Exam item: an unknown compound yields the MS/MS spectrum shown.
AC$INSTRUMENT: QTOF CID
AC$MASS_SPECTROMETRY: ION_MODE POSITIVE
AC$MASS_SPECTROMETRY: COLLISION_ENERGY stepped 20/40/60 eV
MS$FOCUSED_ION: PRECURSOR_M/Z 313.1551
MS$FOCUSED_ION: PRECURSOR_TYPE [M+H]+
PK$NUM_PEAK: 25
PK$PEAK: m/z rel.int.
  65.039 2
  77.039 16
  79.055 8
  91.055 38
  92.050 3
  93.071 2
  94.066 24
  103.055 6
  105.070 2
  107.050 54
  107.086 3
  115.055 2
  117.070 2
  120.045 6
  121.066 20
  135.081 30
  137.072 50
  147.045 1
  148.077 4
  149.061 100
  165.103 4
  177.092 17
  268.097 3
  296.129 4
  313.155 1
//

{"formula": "C18H20N2O3", "smiles": "CCOc1ccccc1CCC(=O)Nc1cccc(C(N)=O)c1", "name": "3-[3-(2-ethoxyphenyl)propanamido]benzamide"}
